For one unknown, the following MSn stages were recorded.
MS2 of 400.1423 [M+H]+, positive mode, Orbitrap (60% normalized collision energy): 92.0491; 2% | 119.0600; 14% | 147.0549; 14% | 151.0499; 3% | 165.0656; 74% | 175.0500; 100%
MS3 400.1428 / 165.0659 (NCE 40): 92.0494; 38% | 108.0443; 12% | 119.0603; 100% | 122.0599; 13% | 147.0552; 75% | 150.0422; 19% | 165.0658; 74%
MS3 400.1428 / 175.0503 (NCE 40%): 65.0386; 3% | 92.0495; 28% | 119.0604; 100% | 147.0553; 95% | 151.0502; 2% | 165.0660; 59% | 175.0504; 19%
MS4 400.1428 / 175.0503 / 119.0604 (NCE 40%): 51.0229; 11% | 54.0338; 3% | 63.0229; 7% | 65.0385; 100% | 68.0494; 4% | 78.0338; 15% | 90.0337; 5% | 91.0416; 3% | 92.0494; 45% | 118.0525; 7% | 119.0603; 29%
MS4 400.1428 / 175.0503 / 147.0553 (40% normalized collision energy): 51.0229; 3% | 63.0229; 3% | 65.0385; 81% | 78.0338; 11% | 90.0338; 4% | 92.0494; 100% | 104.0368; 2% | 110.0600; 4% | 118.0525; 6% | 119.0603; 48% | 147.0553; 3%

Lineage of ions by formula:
C21H23ClN3O3+, minus C12H16ClNO gives C9H7N2O2+, minus C2O2 gives C7H7N2+
C21H23ClN3O3+, minus C12H16ClNO gives C9H7N2O2+, minus CO gives C8H7N2O+
{"formula": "C21H22ClN3O3", "smiles": "Cn1c(=O)[nH]c2ccc(C(=O)NCC3(c4ccccc4Cl)CCOCC3)cc21"}
